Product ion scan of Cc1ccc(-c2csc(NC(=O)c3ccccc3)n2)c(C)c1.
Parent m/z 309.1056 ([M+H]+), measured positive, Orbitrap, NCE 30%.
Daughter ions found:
| m/z | rel. int. |
|---|---|
| 105.0330 | 100 |
| 206.0631 | 2 |
| 291.0952 | 6 |
| 309.1057 | 14 |
